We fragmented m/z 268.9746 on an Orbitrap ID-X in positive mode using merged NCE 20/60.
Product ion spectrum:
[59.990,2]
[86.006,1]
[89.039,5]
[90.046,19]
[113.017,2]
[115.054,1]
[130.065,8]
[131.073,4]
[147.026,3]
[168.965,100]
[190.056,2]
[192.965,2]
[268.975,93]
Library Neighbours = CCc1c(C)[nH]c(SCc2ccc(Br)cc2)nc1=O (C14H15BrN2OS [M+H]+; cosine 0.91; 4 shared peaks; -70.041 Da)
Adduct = [M+H]+
Formula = C10H9BrN2S
Fragments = 168.965 C7H6Br+; 90.046 C7H6+; 89.039 C7H5+
Class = Thiazoles
Groups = benzene ring; thiazole; aryl bromide
Smiles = Nc1ncc(Cc2ccc(Br)cc2)s1
